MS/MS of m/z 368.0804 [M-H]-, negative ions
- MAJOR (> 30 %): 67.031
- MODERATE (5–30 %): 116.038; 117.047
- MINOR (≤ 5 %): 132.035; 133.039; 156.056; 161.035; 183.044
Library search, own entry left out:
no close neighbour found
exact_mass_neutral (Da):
369.0880
Possible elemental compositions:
C19H16ClN3O3 (-0.9 ppm), C14H25Cl2N3S2 (+2.7 ppm), C10H20F4N3O3PS (-6.1 ppm), C20H14ClF2N3 (+8.8 ppm); 122 CHNOPSFCl formulas within 10 ppm
What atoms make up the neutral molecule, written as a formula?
C19H16ClN3O3
Peak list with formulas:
67.031 C3H3N2-
Q: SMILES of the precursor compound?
CCOC(=O)c1ccc(-n2ccnc2)c(NC(=O)c2ccc(Cl)cc2)c1
MS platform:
Bruker timsTOF Pro 2
Which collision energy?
60 eV
CCS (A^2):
191.3
